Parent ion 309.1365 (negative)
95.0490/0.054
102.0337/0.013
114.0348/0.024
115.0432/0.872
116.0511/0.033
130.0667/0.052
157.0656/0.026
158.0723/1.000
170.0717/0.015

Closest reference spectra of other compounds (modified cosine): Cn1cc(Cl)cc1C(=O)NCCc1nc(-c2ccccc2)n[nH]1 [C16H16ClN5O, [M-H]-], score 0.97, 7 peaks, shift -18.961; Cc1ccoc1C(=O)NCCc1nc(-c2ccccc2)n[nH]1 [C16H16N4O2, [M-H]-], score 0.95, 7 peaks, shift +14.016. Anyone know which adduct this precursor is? [M-H]-. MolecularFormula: C17H18N4O2. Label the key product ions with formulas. 158.0723 C9H8N3-, 95.0490 C6H7O-. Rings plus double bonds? 11. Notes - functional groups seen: amide; benzene ring; furan. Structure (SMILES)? c1(CCNC(=O)c2ccc(CC)o2)nc(-c2ccccc2)n[nH]1. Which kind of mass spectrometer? Bruker timsTOF Pro 2. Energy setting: 60 eV. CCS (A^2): 191.6.
